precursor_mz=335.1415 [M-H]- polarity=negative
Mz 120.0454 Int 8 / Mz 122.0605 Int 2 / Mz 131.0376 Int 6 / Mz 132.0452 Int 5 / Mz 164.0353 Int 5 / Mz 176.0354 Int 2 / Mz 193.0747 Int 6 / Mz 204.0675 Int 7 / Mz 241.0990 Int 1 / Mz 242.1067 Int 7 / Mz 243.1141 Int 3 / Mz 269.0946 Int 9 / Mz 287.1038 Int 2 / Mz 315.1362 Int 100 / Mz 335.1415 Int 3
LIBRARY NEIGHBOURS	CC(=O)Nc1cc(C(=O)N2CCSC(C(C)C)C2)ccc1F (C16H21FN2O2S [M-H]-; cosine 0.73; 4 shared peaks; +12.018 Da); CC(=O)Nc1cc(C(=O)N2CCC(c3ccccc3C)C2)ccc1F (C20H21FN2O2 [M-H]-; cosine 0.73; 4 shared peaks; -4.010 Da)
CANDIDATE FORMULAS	C17H21FN2O4 (+0.7 ppm), C14H26Cl2N4O (+1.2 ppm), C12H25ClN6OS (-3.4 ppm), C17H24ClF3O (+5.9 ppm), C17H22ClFN4 (-8.7 ppm); 50 CHNOPSFCl formulas within 10 ppm
FORMULA	C17H21FN2O4
FRAGMENTS	315.1362 C17H19N2O4-, 243.1141 C14H15N2O2-, 132.0452 C8H6NO-, 131.0376 C8H5NO-, 120.0454 C7H6NO-
SMILES	CCOC(=O)c1cc(NC(=O)C2CCN(C)C(=O)C2)c(F)cc1C
INSTRUMENT	Bruker timsTOF Pro 2
COLLISION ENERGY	20/40/60 eV combined
CCS	186.3
